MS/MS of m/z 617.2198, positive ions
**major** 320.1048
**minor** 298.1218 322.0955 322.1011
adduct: [2M+Na]+
neutral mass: 297.1147
formula: C13H19N3O3S
instrument: Bruker timsTOF Pro 2
collision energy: 20 eV
ccs: 232.3
